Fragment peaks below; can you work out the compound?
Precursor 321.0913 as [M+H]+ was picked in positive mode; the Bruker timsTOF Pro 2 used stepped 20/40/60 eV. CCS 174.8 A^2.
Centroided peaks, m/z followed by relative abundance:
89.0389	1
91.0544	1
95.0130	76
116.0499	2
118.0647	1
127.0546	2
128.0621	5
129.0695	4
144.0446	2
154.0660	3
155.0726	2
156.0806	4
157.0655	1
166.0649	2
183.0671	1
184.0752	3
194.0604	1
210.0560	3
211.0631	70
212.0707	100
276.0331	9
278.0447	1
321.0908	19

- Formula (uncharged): C15H16N2O4S
- Can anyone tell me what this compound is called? N-ethyl-1-(furan-2-carbonyl)-2,3-dihydro-1H-indole-6-sulfonamide
- Molecular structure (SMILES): CCNS(=O)(=O)c1ccc2c(c1)N(C(=O)c1ccco1)CC2
